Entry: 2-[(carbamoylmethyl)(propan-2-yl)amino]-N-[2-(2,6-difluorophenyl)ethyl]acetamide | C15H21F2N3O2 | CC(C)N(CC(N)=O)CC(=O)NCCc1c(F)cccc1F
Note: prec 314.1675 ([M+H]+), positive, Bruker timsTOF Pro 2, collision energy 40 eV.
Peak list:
0-5%: 158.078 [C8H10F2N+], 232.090, 156.062 [C8H8F2N+]
5-30%: 87.055 [C3H7N2O+], 227.100 [C11H13F2N2O+], 203.064, 129.102 [C6H13N2O+]
30-100%: 170.078 [C9H10F2N+], 141.051 [C8H7F2+]
Ion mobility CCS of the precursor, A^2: 171.1
